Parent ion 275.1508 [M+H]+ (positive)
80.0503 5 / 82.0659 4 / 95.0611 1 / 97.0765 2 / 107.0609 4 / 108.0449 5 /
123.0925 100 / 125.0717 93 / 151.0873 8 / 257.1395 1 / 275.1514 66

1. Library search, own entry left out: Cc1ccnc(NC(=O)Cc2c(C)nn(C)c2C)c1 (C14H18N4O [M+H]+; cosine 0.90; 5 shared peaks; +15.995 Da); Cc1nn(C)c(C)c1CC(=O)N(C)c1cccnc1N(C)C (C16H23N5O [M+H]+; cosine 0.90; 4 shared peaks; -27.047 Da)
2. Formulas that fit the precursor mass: C14H18N4O2 (+2.0 ppm), C11H22ClF3N2 (+4.2 ppm), C9H19ClN8 (+5.1 ppm); 12 CHNOPSFCl formulas within 10 ppm
3. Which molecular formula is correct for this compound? C14H18N4O2
4. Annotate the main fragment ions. 151.0873 C8H11N2O+; 125.0717 C6H9N2O+; 123.0925 C7H11N2+; 108.0449 C6H6NO+; 107.0609 C6H7N2+; 82.0659 C5H8N+; 80.0503 C5H6N+
5. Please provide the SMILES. CC(C(=O)Nc1nc(C)ccc1O)c1c(C)n[nH]c1C
6. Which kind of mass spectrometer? Bruker timsTOF Pro 2
7. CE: stepped 20/40/60 eV
8. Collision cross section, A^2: 163.9
